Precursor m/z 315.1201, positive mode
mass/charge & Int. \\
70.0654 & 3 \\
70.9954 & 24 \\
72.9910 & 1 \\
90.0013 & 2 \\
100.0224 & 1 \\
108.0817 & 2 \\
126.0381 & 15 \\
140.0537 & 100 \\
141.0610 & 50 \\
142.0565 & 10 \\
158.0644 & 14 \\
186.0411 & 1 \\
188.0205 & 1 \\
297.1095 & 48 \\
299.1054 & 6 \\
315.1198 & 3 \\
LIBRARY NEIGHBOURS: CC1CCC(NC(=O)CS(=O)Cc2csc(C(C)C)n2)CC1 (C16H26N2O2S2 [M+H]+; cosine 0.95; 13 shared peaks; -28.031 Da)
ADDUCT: [M+H]+
CANDIDATE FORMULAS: C22H18S (-0.3 ppm), C14H22N2O2S2 (+1.8 ppm), C10H22N2O7S (-6.2 ppm), C9H20F2N6S2 (-9.8 ppm); 50 CHNOPSFCl formulas within 10 ppm
FORMULA: C14H22N2O2S2
PRECURSOR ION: C14H23N2O2S2+
FRAGMENTS: 297.1095 C14H21N2OS2+, 141.0610 C7H11NS+, 140.0537 C7H10NS+
NEUTRAL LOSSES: H2O (water) to 297.1095
RDBE: 5
GROUPS: amide; thiazole
SMILES: C1CCCC1NC(=O)CS(=O)Cc1csc(C(C)C)n1
INSTRUMENT: Bruker timsTOF Pro 2
COLLISION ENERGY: 20/40/60 eV combined
CCS: 173.4
